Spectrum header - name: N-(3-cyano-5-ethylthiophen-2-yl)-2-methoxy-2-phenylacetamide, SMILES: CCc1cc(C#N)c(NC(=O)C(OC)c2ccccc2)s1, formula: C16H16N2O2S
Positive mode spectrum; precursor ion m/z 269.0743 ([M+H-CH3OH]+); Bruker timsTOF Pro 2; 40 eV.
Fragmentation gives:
77.0391 26 C6H5+
79.0549 18 C6H7+
90.0471 10 C7H6+
97.0112 6
107.0497 100 C7H7O+
118.0417 7 C8H6O+
118.0531 7
124.0220 41 C6H6NS+
151.0330 10 C7H7N2S+
163.0331 6 C8H7N2S+
221.0714 7
226.0563 14 C13H10N2S+
240.0365 10 C13H8N2OS+
253.0439 25 C14H9N2OS+
254.0512 39 C14H10N2OS+
269.0752 7 C15H13N2OS+
